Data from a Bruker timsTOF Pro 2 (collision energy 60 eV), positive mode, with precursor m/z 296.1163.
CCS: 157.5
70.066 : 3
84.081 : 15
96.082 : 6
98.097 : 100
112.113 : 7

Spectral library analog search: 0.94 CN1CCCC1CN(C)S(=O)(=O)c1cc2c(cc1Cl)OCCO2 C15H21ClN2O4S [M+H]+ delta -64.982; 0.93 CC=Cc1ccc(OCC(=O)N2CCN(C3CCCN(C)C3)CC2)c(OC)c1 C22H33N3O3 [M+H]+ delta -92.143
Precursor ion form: [M+H]+
Candidate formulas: C11H19ClFN3O3 (-3.0 ppm), C10H16F3N5S (+4.0 ppm), C12H14F5N3 (-6.0 ppm), C7H12F3N9O (-9.0 ppm); 30 CHNOPSFCl formulas within 10 ppm
Suggest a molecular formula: C10H16F3N5S
Fragment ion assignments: 112.113 C7H14N+; 98.097 C6H12N+; 96.082 C6H10N+; 84.081 C5H10N+; 70.066 C4H8N+
Inferred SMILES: FC(F)(F)Cn1nnnc1SCCN1CCCCC1
